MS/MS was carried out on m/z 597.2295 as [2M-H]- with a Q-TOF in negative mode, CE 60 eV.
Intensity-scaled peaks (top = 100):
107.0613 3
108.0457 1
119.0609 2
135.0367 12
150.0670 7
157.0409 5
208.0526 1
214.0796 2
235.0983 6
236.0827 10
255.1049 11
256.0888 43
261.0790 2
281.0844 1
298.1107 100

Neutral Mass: 299.1182
Formula: C15H14FN5O
Fragments: 298.1107 C15H13FN5O-, 256.0888 C14H11FN3O-, 255.1049 C14H12FN4-, 150.0670 C7H8N3O-, 135.0367 C7H4FN2-
Name: 4-[3-(2-amino-6-hydroxypyrimidin-4-yl)pyrrolidin-1-yl]-3-fluorobenzonitrile
Smiles: N#Cc1ccc(N2CCC(c3cc(O)nc(N)n3)C2)c(F)c1
